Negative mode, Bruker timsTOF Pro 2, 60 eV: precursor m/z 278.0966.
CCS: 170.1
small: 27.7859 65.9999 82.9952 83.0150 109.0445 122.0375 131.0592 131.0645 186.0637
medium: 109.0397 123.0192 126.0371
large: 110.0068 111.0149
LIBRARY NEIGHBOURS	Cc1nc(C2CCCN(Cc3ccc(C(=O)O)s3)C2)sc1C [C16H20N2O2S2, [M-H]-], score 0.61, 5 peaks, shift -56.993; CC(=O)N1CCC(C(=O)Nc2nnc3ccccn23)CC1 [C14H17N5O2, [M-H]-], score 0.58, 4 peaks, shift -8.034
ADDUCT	[M-H]-
CANDIDATE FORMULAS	C13H17N3O2S (-1.0 ppm), C11H11F2N7 (-1.9 ppm), C21H13N (-3.3 ppm), C11H16F3N3S (+7.8 ppm), C10H16ClF2N5 (-8.4 ppm); 26 CHNOPSFCl formulas within 10 ppm
FORMULA	C13H17N3O2S
SMILES	Cc1noc(C)c1C(=O)NCc1nc(C(C)C)cs1
NAME	3,5-dimethyl-N-{[4-(propan-2-yl)-1,3-thiazol-2-yl]methyl}-1,2-oxazole-4-carboxamide
